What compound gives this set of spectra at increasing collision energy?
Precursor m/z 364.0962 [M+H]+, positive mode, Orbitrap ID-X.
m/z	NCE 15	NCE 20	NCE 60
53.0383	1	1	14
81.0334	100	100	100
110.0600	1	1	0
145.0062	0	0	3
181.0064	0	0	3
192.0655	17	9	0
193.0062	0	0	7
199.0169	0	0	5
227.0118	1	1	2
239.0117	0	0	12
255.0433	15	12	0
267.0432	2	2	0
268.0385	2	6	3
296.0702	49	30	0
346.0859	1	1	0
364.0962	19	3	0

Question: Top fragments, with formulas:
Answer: 296.0702 C12H14N3O4S+, 255.0433 C10H11N2O4S+, 239.0117 C9H7N2O4S+, 192.0655 C10H10NO3+, 81.0334 C5H5O+, 53.0383 C4H5+
Question: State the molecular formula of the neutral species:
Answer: C16H17N3O5S
Question: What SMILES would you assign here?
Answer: CCOC(=O)c1csc(NC(=O)C2CC(=O)N(Cc3ccco3)C2)n1
